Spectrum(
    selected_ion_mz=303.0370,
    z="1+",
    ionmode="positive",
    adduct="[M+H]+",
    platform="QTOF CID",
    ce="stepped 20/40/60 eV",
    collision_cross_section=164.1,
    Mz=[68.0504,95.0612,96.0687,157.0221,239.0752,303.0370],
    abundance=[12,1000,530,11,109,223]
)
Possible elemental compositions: C12H12ClFN2O2S (+1.7 ppm), C10H11FN4O2S2 (-3.4 ppm), C8H16FN2O3PS2 (-8.9 ppm), C12H9ClF2N2O3 (+9.1 ppm); 72 CHNOPSFCl formulas within 10 ppm. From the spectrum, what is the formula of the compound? C12H12ClFN2O2S. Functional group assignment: sulfone; benzene ring; pyrazole; aryl fluoride; aryl chloride. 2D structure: Cn1nccc1CS(=O)(=O)Cc1c(F)cccc1Cl.
